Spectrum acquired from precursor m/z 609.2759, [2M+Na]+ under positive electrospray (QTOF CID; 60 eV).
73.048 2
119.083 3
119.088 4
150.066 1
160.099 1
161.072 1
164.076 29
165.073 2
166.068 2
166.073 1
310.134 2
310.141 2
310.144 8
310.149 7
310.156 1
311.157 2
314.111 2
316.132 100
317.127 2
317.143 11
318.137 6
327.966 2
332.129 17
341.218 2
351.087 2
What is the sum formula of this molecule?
C16H20FNO3
Translate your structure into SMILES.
c1c(F)ccc2c1CC(C(=O)N1CC(CO)CCC1C)O2
